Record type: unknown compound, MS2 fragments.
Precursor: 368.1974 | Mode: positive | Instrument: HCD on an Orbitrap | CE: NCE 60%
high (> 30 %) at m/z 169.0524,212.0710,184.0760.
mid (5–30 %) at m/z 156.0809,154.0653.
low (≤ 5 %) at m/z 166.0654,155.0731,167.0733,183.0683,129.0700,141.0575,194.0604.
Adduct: [M+H]+
Formula: C21H25N3O3
Groups: amide, methoxy, benzene ring, pyridine, piperidine
Smiles: N(C)(C(C)=O)C1CCN(C(=O)c2ccc(OC)c(-c3ccccn3)c2)CC1
